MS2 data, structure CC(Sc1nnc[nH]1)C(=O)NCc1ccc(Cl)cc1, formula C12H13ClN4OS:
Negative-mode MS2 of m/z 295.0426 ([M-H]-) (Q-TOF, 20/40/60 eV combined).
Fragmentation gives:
mz,intensity,formula
68.0255,2,C2H2N3-
70.9842,11,
82.0289,7,C4H4NO-
98.9902,56,C4H3OS-
99.9981,100,C2H2N3S-
126.0137,5,C4H4N3S-
154.0082,21,C5H4N3OS-
207.0440,23,
226.0094,12,C10H9ClNOS-
295.0430,77,C12H12ClN4OS-
